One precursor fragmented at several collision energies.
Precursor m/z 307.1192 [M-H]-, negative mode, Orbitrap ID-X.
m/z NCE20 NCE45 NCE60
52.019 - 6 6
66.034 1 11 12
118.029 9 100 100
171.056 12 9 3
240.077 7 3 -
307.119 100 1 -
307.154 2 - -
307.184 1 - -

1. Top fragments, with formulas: 171.056 C10H7N2O-; 66.034 C4H4N-
2. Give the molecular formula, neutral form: C17H16N4O2
3. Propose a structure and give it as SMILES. O=C(NCCn1cccc1)c1[nH]nc2c1COc1ccccc1-2
